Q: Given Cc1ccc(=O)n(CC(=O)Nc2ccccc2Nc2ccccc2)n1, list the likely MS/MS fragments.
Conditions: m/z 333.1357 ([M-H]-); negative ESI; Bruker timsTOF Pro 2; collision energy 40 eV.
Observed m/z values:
FAINT (0-5%): m/z 167.063
MODERATE (5-30%): m/z 183.091, 132.032 [C7H4N2O-], 123.057 [C6H7N2O-], 96.046
INTENSE (30-100%): m/z 209.072 [C13H9N2O-], 95.038
CCS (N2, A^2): 190.3
